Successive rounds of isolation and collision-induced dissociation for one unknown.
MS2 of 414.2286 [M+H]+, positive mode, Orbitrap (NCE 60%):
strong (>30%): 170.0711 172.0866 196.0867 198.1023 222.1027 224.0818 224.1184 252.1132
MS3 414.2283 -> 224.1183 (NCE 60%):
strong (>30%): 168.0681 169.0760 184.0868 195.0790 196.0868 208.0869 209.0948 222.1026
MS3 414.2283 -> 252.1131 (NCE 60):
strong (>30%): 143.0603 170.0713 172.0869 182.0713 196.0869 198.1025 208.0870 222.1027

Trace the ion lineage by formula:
C25H28N5O+ -(C11H14N2O)-> C14H14N3+
C25H28N5O+ -(C10H14N2)-> C15H14N3O+
- What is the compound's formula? C25H27N5O
- Structure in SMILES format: O=C(c1cccc(-c2nccnc2N2CCCC2)c1)N1CCN(c2ccccc2)CC1
- Assigned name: 2-[3-(4-PHENYLPIPERAZINE-1-CARBONYL)PHENYL]-3-(PYRROLIDIN-1-YL)PYRAZINE
